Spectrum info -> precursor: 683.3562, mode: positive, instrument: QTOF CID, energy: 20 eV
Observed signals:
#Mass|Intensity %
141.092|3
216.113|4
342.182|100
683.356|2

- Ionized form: [2M+H]+
- Monoisotopic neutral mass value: 341.1739
- What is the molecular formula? C19H23N3O3
- 2D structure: COCCC1(C(=O)Nc2cccc(Cn3cccnc3=O)c2)CCC1
